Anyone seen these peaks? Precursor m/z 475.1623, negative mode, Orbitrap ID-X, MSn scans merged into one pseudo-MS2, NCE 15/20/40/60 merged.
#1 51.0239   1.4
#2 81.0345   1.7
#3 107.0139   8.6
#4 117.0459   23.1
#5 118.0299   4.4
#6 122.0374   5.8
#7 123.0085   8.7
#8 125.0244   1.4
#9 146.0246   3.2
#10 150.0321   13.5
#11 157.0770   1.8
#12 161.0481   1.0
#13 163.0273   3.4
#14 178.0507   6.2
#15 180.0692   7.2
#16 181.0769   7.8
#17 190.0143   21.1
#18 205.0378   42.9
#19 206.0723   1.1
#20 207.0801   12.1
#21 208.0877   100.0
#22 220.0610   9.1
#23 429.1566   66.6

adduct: [M+HCOO]-
neutral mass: 430.1641
formula: C24H22N4O4
smiles: COc1ccc(C(=O)NCC(=O)Nc2ccc(-n3cnc4ccccc43)cc2)cc1OC
